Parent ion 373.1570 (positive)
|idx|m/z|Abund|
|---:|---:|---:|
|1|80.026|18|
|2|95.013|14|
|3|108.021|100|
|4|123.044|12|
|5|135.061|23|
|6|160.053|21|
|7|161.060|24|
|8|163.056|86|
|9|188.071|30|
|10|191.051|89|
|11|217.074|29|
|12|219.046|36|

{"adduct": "[M+H]+", "formula": "C20H21FN2O4", "fragments": "219.046 C12H8FO3+; 191.051 C11H8FO2+; 163.056 C10H8FO+", "smiles": "CN(C)C(CNC(=O)c1ccc(COc2ccc(F)cc2)o1)c1ccco1", "name": "N-[2-(dimethylamino)-2-(furan-2-yl)ethyl]-5-[(4-fluorophenoxy)methyl]furan-2-carboxamide", "instrument": "Bruker timsTOF Pro 2", "collision_energy": "40 eV", "ccs": "188.0"}
